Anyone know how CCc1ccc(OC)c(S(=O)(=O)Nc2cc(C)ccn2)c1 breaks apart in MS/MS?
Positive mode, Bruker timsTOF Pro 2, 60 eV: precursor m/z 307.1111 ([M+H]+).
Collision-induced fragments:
peak 77.039 I=63 (C6H5+)
peak 79.055 I=30 (C6H7+)
peak 80.051 I=100 (C5H6N+)
peak 91.055 I=62 (C7H7+)
peak 103.055 I=48 (C8H7+)
peak 105.034 I=5 (C7H5O+)
peak 105.071 I=18 (C8H9+)
peak 107.062 I=6 (C6H7N2+)
peak 108.069 I=42 (C6H8N2+)
peak 119.050 I=6 (C8H7O+)
peak 120.058 I=10 (C8H8O+)
peak 123.081 I=4 (C8H11O+)
peak 169.077 I=8
peak 170.084 I=9
peak 183.092 I=29
peak 195.092 I=6
peak 197.071 I=27
peak 197.108 I=4
peak 211.087 I=7
peak 225.103 I=25
Ion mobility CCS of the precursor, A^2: 173.3
